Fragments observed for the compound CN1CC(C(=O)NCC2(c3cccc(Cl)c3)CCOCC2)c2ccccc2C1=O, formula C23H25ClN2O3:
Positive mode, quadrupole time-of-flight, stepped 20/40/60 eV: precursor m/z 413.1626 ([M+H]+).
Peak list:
125.0158|9%; 128.0625|3%; 134.0612|13%; 145.0292|6%; 146.0607|7%; 156.0939|6%; 160.0765|6%; 162.0559|22%; 163.0317|9%; 191.0631|17%; 370.1215|100%; 413.1630|100%
Collision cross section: 188.9
